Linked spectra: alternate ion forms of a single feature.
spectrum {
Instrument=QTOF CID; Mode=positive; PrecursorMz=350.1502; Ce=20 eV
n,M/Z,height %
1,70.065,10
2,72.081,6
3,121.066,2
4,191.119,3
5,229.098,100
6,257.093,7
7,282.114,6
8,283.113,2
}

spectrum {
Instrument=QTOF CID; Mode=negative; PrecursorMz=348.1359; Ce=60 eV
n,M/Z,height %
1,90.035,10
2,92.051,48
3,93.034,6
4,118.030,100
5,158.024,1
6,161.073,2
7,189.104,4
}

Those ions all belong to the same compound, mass 349.1429 from 350.1502 as [M+H]+; 349.1432 from 348.1359 as [M-H]-.
What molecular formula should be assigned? C20H19N3O3
Formula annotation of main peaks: from the [M-H]- precursor, 189.104 C11H13N2O-, 118.030 C7H4NO-, 93.034 C6H5O-, 92.051 C6H6N-, 90.035 C6H4N-
Top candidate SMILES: O=C(Nc1ccccc1)C1CCCN1C(=O)Cc1noc2ccccc12
